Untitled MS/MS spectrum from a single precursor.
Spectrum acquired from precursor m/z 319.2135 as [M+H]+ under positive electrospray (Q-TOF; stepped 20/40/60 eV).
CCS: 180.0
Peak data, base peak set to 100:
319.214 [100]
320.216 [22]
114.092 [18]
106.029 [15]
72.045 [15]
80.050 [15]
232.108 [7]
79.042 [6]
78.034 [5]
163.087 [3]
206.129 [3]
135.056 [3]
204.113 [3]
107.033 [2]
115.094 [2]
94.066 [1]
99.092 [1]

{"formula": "C17H26N4O2", "smiles": "CCN(C(=O)N1CCCN(C(=O)c2ccncc2)CC1)C(C)C"}
